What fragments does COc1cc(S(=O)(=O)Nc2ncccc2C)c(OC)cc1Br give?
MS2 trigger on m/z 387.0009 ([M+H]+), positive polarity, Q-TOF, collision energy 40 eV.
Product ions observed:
78.047 258
108.057 999
108.069 933
124.053 192
136.053 545
154.949 131
184.960 243
186.975 112
200.955 139
214.970 122
215.978 143
230.966 127
241.097 83
